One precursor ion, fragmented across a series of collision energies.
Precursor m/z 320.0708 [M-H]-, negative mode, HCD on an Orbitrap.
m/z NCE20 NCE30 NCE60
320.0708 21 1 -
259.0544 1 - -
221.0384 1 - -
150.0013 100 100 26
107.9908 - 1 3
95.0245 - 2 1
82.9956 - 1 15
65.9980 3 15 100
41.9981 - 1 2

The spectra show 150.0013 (C7H4NOS-) as the strongest signal at low energy, with 65.9980 (C3NO-) taking its place at high energy.
Top-ranked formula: C14H15N3O4S
Structure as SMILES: OC1(C(N)=O)CCN(C(=O)c2cc(-c3cccs3)on2)CC1
